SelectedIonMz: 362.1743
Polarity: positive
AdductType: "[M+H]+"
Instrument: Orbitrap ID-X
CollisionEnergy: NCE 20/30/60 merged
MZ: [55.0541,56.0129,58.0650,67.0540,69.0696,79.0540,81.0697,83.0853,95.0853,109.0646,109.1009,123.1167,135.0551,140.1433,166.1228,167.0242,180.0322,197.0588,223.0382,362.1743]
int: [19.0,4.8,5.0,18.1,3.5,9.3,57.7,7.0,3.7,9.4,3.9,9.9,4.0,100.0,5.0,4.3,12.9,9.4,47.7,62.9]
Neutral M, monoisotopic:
361.1669
Formula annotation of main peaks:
223.0382 C9H8ClN4O+, 180.0322 C8H7ClN3+, 140.1433 C9H18N+, 123.1167 C9H15+, 109.0646 C7H9O+, 81.0697 C6H9+, 67.0540 C5H7+, 55.0541 C4H7+
Write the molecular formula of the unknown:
C18H24ClN5O
Groups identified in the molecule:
urea, pyrazole, pyrimidine, aryl chloride
Structure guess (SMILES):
O=C(NCCc1cnc2c(Cl)cnn2c1)N1CC(C2CCCCC2)C1
